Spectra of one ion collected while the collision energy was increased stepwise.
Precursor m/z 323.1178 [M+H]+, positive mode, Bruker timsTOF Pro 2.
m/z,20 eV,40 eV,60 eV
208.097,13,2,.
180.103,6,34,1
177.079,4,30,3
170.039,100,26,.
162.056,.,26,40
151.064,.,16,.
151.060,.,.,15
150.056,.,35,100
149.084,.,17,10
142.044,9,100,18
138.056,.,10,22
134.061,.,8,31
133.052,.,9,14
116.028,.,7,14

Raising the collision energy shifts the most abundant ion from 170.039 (C6H8N3OS+) to 150.056 (C8H8NO2+).
{"fragments": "208.097 C11H14NO3+, 180.103 C10H14NO2+, 170.039 C6H8N3OS+, 162.056 C9H8NO2+, 150.056 C8H8NO2+, 142.044 C5H8N3S+, 138.056 C7H8NO2+, 134.061 C8H8NO+", "formula": "C14H18N4O3S", "smiles": "c1(OC)ccc(OC)cc1NC(=O)C(C)Sc1nncn1C"}
